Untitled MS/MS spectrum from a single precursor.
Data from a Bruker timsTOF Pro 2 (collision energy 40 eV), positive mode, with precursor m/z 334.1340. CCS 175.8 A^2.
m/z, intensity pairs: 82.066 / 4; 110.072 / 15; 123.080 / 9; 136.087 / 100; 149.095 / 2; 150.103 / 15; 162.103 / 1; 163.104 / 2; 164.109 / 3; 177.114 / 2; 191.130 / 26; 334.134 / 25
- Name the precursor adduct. [M+H]+
- Formula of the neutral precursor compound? C15H19N5O2S
- SMILES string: c1(C2CCN(S(=O)(=O)c3cccnc3)CC2)nnc2n1CCC2
